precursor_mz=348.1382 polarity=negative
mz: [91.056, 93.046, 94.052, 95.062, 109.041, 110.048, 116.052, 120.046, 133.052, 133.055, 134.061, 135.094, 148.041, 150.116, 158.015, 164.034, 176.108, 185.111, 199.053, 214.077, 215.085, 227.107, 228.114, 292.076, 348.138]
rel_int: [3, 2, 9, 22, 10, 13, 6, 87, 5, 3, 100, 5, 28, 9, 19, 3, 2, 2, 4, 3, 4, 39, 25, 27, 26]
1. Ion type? [M-H]-
2. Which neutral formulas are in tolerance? C17H23N3O3S (-1.5 ppm), C15H17F2N7O (-2.3 ppm), C19H24ClNO3 (+2.9 ppm); 62 CHNOPSFCl formulas within 10 ppm
3. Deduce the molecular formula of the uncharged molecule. C17H23N3O3S
4. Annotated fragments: 292.076 C13H14N3O3S-, 158.015 C5H6N2O2S-, 134.061 C8H8NO-, 120.046 C7H6NO-, 95.062 C5H7N2-
5. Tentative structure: Cc1nc(S(=O)(=O)Cc2ccc(C(N)=O)cc2)n(CC(C)C)c1C
6. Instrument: Bruker timsTOF Pro 2
7. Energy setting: 40 eV
8. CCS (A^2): 187.9
